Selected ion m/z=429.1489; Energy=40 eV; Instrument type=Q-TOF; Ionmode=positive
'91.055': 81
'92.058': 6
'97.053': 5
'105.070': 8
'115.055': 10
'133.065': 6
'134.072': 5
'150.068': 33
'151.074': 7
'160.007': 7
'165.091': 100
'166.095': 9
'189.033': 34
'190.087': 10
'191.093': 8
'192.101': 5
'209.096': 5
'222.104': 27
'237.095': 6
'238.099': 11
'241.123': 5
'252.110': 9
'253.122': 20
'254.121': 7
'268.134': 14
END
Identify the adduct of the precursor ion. [M+H]+
Which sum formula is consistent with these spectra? C22H24N2O5S
Annotation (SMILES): c1ccc(C2c3cc(OC)c(OC)cc3CCN2S(=O)(=O)c2c(C)noc2C)cc1
